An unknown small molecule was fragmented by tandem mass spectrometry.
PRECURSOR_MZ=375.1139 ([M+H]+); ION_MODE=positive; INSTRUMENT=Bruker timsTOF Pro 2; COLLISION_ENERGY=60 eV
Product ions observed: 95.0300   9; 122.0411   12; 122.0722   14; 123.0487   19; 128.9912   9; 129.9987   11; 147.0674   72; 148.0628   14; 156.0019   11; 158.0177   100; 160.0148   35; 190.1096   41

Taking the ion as [M+H]+, the neutral mass is 375.1139 - 1.0073 = 374.1066 Da.
Of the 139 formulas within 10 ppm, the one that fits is C17H16ClFN6O (+2.2 ppm, RDBE 12).
Here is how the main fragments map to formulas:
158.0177 C7H6ClFN+, loss of C10H11N5O
156.0019 C7H4ClFN+, loss of C10H13N5O
129.9987 C6H4ClF+, loss of C11H13N6O
128.9912 C6H3ClF+, loss of C11H14N6O
123.0487 C7H6FN+, loss of C10H11ClN5O
122.0411 C7H5FN+, loss of C10H12ClN5O
95.0300 C6H4F+, loss of C11H13ClN6O
Formula C17H16ClFN6O - structure Cc1nc(NC2CCN(c3ccc(F)c(Cl)c3)C2=O)c2cnn(C)c2n1.
